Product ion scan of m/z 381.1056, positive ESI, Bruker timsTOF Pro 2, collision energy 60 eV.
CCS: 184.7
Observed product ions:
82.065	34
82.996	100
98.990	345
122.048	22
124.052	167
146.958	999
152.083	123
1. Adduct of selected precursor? [M+H]+
2. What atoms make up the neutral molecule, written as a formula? C16H20N4O3S2
3. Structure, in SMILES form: C1CCN1c1cnn(C2CCCN(S(=O)(=O)c3cccs3)C2)c(=O)c1
